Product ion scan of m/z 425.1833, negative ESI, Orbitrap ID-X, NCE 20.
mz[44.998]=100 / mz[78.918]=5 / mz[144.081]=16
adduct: [M+HCOO]-
formula: C21H24N4O3
precursor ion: C22H25N4O5-
rdbe: 12
groups: amide; methoxy; benzene ring
smiles: CCOc1cc(CNC(=O)c2cn(-c3ccc(C)c(C)c3)nn2)ccc1OC
